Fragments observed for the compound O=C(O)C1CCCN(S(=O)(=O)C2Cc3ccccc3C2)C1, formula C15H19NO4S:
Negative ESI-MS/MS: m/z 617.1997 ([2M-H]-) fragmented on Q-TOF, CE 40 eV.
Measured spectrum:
{"mass": [128.0720, 148.0436, 179.0167, 264.1053, 308.0976],
 "rel": [37, 53, 3, 6, 100]}
Collision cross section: 229.6
